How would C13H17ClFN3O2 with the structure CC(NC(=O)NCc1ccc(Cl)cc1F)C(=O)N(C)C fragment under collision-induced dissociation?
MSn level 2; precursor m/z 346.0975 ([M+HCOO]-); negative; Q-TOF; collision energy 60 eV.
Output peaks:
INTENSE, above 30% of base peak:
128.992
MODERATE, 5-30%:
108.985	164.081	164.999	183.031
Collision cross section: 179.2
